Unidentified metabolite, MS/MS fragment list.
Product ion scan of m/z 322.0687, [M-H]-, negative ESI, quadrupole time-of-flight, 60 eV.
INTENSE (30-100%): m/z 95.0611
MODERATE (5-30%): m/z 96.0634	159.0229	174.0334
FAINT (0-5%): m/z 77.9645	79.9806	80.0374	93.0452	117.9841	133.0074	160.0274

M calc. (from [M-H]-): 322.0687 + 1.0073 = 323.0760 Da
We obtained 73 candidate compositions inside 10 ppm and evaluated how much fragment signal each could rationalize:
C10H13F3N5O2P +0.2 ppm, 98%
C8H16F3N3O5S -0.9 ppm, 99%
C9H9F4N7O2 +1.8 ppm, 97%
C11H15F2N3O4S +2.6 ppm, 100%
C7H14F4N5O3P -3.3 ppm, 98%
Most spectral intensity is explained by C11H15F2N3O4S; it sits at +2.6 ppm with RDBE 5.
Product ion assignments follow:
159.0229 C5H7N2O2S-, loss of C6H7F2NO2
95.0611 C5H7N2-, loss of C6H7F2NO4S
Structure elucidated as O=S(=O)(c1cn(C)nc1C)N1CCC(F)(F)C(C(=O)O)C1; its formula is C11H15F2N3O4S.
